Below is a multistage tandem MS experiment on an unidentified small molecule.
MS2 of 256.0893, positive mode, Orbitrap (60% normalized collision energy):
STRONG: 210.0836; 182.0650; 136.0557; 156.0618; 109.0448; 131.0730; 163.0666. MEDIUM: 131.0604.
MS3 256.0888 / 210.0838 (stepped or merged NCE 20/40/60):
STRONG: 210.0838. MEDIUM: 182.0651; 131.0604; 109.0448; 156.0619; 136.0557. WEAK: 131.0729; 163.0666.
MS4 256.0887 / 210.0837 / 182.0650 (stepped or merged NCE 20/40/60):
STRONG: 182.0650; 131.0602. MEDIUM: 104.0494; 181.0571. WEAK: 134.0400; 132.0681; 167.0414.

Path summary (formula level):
C11H12F2N3O2+, minus CH2O2 gives C10H10F2N3+, minus CH2N gives C9H8F2N2+
adduct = [M+H]+
formula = C11H11F2N3O2
smiles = Cc1cc(C(F)F)c2c(C)nn(CC(=O)O)c2n1
